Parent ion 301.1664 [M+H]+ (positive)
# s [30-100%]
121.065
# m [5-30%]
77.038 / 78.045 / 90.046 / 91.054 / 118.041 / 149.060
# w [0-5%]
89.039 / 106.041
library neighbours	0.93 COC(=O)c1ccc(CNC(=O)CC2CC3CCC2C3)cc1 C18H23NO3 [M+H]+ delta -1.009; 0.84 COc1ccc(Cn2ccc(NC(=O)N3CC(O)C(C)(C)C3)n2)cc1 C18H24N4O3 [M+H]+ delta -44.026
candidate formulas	C9H20N10S (-0.6 ppm), C10H26Cl2N6 (-1.6 ppm), C16H20N4O2 (+1.7 ppm), C15H25ClN2O2 (-4.4 ppm); 26 CHNOPSFCl formulas within 10 ppm
formula	C16H20N4O2
smiles	COC(=O)c1ccc(CN2CCCCC2c2nnc[nH]2)cc1
instrument	Bruker timsTOF Pro 2
collision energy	60 eV
ccs	174.1
